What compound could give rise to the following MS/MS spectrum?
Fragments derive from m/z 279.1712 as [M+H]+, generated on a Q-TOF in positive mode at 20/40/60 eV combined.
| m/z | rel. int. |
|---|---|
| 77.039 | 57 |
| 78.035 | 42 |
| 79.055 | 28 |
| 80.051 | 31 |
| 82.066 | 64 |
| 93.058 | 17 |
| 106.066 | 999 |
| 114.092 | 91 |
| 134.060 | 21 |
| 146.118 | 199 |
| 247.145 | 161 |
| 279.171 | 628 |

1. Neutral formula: C15H22N2O3
2. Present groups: amide, methoxy, pyridine, pyrrolidine
3. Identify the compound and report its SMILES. COC1CC(COC)N(C(=O)CCc2ccncc2)C1
